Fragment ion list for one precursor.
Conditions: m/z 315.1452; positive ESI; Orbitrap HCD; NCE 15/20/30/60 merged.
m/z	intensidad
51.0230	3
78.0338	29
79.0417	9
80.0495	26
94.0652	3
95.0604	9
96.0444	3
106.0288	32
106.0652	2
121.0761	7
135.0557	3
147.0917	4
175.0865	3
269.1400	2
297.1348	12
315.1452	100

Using [M+H]+, the arithmetic 315.1452 - 1.0073 gives 314.1379 Da for M.
The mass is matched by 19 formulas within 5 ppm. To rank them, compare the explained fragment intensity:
C16H18N4O3 +0.1 ppm, 100%
C9H18N10OS -2.1 ppm, 97%
C11H19ClN8O +2.8 ppm, 90%
C10H19N8O2P +3.4 ppm, 90%
C13H19FN4O4 -3.5 ppm, 90%
Candidate C16H18N4O3 preferred (+0.1 ppm, RDBE 10); candidates such as C9H18N10OS achieve the same coverage only with more heteroatom kinds.
Given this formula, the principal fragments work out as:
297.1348 C16H17N4O2+, loss of water (H2O)
121.0761 C7H9N2+, loss of C9H10N2O3
106.0288 C6H4NO+, loss of C10H15N3O2
95.0604 C5H7N2+, loss of C11H12N2O3
80.0495 C5H6N+, loss of C11H13N3O3
79.0417 C5H5N+, loss of C11H14N3O3
78.0338 C5H4N+, loss of C11H15N3O3
Substructures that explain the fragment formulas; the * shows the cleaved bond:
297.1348 *C(=O)C1CC(c2cnn(C)c2)CN(C(=O)c2ccncc2)C1
121.0761 *CC(C*)c1cnn(C)c1
106.0288 *C(=O)c1ccncc1
95.0604 *C(*)c1cnn(C)c1
Formula C16H18N4O3 - structure Cn1cc(C2CC(C(=O)O)CN(C(=O)c3ccncc3)C2)cn1.
